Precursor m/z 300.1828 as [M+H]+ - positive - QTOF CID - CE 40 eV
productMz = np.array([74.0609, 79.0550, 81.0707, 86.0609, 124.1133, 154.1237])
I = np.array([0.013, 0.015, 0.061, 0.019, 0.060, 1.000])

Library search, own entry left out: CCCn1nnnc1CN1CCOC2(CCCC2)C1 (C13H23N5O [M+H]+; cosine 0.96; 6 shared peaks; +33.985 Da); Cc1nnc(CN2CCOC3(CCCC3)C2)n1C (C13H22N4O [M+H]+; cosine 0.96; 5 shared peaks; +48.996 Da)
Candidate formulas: C14H26N3O2P (-2.5 ppm), C16H21N5O (+3.1 ppm), C10H23F2N5O3 (-4.6 ppm), C11H21F4N5 (+7.4 ppm); 15 CHNOPSFCl formulas within 10 ppm
What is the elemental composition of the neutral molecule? C16H21N5O
Which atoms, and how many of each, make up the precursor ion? C16H22N5O+
For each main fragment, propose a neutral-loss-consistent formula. 154.1237 C9H16NO+, 124.1133 C8H14N+, 81.0707 C6H9+
What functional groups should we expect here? tertiary amine; benzene ring; morpholine
Output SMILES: c1ccc(-n2nnnc2CN2CCOC3(CCCC3)C2)cc1
Any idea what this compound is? 9-[(1-phenyl-1H-1,2,3,4-tetrazol-5-yl)methyl]-6-oxa-9-azaspiro[4.5]decane
